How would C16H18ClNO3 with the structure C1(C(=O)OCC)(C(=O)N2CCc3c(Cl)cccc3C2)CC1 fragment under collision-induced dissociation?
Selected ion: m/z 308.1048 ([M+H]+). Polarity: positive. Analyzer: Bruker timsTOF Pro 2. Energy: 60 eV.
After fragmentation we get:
Large | 113.0239, 95.0133
Medium | 176.0266, 166.0431, 131.0733, 116.0625, 115.0549, 85.0294
